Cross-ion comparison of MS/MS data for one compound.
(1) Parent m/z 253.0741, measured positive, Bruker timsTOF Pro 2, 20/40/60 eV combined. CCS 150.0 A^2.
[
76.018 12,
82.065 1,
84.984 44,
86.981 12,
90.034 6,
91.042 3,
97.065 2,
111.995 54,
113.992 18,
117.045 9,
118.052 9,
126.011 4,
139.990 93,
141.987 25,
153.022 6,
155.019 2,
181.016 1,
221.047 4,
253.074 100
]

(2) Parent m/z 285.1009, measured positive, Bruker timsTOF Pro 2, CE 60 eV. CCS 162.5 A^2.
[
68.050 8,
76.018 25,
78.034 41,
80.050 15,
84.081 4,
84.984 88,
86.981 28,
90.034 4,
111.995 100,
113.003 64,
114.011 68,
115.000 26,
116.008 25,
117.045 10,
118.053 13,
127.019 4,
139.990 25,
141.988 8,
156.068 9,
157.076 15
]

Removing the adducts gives 284.0930 from 253.0741 as [M+H-CH3OH]+; 284.0936 from 285.1009 as [M+H]+.
formula: C13H17ClN2O3
fragments: from the [M+H-CH3OH]+ precursor, 139.990 C6H3ClNO+, 118.052 C7H6N2+, 117.045 C7H5N2+, 111.995 C5H3ClN+, 76.018 C5H2N+
smiles: COCC1CC(OC)CN1C(=O)c1ccncc1Cl
